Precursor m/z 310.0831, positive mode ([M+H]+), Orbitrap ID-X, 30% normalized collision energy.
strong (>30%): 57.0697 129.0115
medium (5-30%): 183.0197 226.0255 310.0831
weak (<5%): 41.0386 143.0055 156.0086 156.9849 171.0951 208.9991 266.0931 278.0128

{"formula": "C11H14F3N3O2S", "fragments": "226.0255 C6H7F3N3OS+; 183.0197 C5H6F3N2S+; 129.0115 C4H5N2OS+; 57.0697 C4H9+", "groups": "amide; lactam; thioether; trifluoromethyl", "smiles": "CC(C)(C)C(=O)NC1(C(F)(F)F)N=C2SCCN2C1=O", "name": "2,2-dimethyl-N-[5-oxo-6-(trifluoromethyl)-2,3,5,6-tetrahydroimidazo[2,1-b][1,3]thiazol-6-yl]propanamide"}
